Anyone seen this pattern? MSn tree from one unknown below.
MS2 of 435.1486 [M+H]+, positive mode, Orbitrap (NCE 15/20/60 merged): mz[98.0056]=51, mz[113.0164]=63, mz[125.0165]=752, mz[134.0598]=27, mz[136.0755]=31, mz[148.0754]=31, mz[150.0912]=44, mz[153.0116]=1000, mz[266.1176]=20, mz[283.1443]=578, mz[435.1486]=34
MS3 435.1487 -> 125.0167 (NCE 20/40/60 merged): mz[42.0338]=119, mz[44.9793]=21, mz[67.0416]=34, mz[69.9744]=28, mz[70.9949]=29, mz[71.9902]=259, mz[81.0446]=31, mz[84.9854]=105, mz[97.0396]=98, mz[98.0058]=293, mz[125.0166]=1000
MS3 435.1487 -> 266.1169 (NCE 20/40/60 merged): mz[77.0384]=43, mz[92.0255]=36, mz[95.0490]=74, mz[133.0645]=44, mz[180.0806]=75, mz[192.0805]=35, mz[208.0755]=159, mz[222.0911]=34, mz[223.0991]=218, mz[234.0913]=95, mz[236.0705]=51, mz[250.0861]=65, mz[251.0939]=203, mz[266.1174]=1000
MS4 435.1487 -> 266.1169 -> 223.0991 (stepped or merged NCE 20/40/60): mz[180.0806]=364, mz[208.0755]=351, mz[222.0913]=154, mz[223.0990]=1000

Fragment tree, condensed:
C23H23N4O3S+ -(C18H18N2O3)-> C5H5N2S+
C23H23N4O3S+ -(C6H7N3OS)-> C17H16NO2+ -(C2H3O)-> C15H13NO+
FORMULA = C23H22N4O3S
SMILES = COc1ccc(C2=NN(C(=O)CSc3ncccn3)C(c3ccc(OC)cc3)C2)cc1
